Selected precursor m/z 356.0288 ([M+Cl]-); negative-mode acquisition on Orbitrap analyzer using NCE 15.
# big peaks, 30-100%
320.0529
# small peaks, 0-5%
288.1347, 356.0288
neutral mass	321.0602
candidate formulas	C10H15ClF3NO5 (+1.0 ppm), C9H16ClN7S2 (-1.0 ppm), C13H17ClFNO3S (-2.4 ppm), C8H20ClN3O4S2 (+3.2 ppm); 33 CHNOPSFCl formulas within 5 ppm
formula	C13H17ClFNO3S
neutral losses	ClH (hydrogen chloride) to 320.0529
rdbe	5
smiles	c1(CS(=O)(=O)NC2CCCOCC2)ccc(F)c(Cl)c1
